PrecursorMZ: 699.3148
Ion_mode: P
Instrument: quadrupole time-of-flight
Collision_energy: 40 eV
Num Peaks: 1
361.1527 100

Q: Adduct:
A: [2M+Na]+
Q: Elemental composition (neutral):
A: C20H22N2O3
Q: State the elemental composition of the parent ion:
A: C40H44N4NaO6+
Q: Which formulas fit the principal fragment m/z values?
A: 361.1527 C20H22N2NaO3+
